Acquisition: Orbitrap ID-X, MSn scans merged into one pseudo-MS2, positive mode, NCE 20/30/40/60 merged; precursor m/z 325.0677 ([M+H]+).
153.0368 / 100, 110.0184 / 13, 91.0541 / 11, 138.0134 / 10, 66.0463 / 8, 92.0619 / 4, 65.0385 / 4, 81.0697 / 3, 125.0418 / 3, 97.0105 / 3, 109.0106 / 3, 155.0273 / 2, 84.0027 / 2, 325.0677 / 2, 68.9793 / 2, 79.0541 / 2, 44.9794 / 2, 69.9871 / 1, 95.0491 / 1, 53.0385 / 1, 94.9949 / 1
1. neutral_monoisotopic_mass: 324.0602
2. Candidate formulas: C14H16N2O3S2 (+0.6 ppm), C9H19F2O6PS (-1.2 ppm), C7H13F4N4O4P (-1.9 ppm), C8H14Cl2N8O2 (-3.9 ppm), C12H21O4PS2 (-4.5 ppm); 48 CHNOPSFCl formulas within 5 ppm
3. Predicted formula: C14H16N2O3S2
4. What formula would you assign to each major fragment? 153.0368 C8H9OS+; 138.0134 C7H6OS+; 125.0418 C7H9S+; 110.0184 C6H6S+
5. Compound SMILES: CCc1sc(C(=O)NCc2nc(C)c(C(=O)O)s2)cc1C
